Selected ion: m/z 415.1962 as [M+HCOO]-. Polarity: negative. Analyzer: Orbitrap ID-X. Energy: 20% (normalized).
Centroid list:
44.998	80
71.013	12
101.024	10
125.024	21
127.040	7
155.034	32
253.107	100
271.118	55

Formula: C19H30O7
Smiles: OC1OC(C2COC3(CCCCC3)O2)C2OC3(CCCCC3)OC2C1O
